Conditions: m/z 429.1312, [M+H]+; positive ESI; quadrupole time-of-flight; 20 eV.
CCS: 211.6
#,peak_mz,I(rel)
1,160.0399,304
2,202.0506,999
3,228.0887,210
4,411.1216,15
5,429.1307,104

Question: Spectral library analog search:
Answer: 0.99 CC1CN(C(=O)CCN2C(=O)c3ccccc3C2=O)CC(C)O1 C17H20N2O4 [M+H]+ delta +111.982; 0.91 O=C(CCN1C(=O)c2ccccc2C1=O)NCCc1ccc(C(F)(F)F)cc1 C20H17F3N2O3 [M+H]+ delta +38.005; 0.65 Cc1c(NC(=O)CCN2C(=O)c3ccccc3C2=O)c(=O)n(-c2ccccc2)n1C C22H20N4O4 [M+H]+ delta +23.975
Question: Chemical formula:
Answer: C22H16N6O4
Question: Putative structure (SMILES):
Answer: O=C(CCN1C(=O)c2ccccc2C1=O)Nc1ccc(-n2ncc3c(=O)[nH]cnc32)cc1
